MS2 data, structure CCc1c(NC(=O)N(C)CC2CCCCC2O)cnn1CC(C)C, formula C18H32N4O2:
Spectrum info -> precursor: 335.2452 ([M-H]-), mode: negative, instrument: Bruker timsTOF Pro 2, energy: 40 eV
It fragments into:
strong (over 30%) at m/z 97.066 / 140.109.
medium (5 to 30%) at m/z 95.050 / 109.066 / 142.124 / 166.135.
weak (up to 5%) at m/z 111.082 / 192.114.
